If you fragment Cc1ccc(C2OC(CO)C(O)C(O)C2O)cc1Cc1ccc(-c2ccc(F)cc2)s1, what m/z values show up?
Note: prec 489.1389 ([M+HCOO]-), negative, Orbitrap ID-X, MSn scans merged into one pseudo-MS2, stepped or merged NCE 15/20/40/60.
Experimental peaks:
msms <- data.frame(m_z = c(44.9976, 153.0176, 171.0811, 199.0761, 365.1014, 425.1225, 443.1332, 489.1385),
  y = c(100, 3, 3, 2, 16, 9, 5, 19),
  assignment = c(NA, NA, "C12H11O-", "C13H11O2-", "C22H18FO2S-", "C24H22FO4S-", "C24H24FO5S-", NA))
